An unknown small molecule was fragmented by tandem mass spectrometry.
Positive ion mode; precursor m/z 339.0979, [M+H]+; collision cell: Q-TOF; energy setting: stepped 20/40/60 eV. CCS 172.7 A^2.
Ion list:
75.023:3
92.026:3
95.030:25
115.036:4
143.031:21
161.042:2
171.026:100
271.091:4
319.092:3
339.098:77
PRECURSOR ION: C16H17F2N2O2S+
FRAGMENTS: 143.031 C7H5F2O+, 115.036 C6H5F2+, 75.023 C6H3+
FORMULA: C16H16F2N2O2S
SMILES: O=C(c1cccc(OC(F)F)c1)N1CCC(c2nccs2)CC1
